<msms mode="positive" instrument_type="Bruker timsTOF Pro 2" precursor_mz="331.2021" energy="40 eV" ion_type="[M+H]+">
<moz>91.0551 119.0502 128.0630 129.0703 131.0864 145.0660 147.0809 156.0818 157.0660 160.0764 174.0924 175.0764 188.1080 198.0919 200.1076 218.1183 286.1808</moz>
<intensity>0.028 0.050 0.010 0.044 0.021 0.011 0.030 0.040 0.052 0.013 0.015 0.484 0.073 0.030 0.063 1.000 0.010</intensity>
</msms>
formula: C19H26N2O3
smiles: CC(C)CC1C(=O)NCCN1C(=O)c1cccc(C2CCOC2)c1
name: 3-(2-methylpropyl)-4-[3-(oxolan-3-yl)benzoyl]piperazin-2-one
